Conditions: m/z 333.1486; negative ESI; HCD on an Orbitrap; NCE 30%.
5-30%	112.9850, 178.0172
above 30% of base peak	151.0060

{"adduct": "[M-H]-", "formula": "C17H23ClN4O", "smiles": "CC(C)(C)CC(C)(C)NC(=O)c1cc(-n2cnnc2)ccc1Cl"}
